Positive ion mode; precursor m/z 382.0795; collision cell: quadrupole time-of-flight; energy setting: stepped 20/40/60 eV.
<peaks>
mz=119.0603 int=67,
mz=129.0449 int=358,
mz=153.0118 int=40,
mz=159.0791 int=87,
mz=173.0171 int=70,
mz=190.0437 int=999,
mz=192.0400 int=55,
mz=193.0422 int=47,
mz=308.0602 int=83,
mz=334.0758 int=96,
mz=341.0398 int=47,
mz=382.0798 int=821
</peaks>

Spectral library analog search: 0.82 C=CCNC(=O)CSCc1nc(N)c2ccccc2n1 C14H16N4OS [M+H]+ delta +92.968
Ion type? [M+H]+
Mass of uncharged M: 381.0718
Formula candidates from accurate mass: C18H15N5OS2 (+1.1 ppm), C9H13ClF5N7O2 (-4.5 ppm), C14H12F5N3O4 (-6.8 ppm), C11H20N5O4PS2 (+7.3 ppm), C21H17ClNO2P (+9.7 ppm); 157 CHNOPSFCl formulas within 10 ppm
What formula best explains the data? C18H15N5OS2
Deduce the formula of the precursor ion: C18H16N5OS2+
Tentative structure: n1c(CSc2nc3ccsc3c(=O)n2CC=C)nc(N)c2ccccc12
Compound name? 2-{[(4-aminoquinazolin-2-yl)methyl]sulfanyl}-3-(prop-2-en-1-yl)-3H,4H-thieno[3,2-d]pyrimidin-4-one
